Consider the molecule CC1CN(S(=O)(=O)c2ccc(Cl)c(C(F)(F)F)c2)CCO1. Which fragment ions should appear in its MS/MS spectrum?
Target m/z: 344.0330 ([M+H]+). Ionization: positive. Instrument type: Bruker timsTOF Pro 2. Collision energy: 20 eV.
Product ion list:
70.0656	184
84.0812	86
101.0840	999
116.0711	111
285.9919	133
326.0230	40
344.0332	490
Ion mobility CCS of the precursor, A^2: 167.2
